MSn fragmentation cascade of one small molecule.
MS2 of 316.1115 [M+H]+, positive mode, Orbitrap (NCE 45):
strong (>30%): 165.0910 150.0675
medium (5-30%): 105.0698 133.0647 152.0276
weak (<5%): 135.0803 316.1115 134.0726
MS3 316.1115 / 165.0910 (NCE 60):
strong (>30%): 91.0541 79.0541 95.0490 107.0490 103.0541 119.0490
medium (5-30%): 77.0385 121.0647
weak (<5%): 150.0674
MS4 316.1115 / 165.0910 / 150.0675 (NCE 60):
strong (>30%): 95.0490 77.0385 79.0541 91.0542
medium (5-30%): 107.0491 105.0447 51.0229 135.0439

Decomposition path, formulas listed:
C16H18N3O2S+, minus C6H5N3S gives C10H13O2+, minus CH3 gives C9H10O2+
Question: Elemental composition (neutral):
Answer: C16H17N3O2S
Question: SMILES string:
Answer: COc1ccc(CCNc2ncnc3sccc23)cc1OC
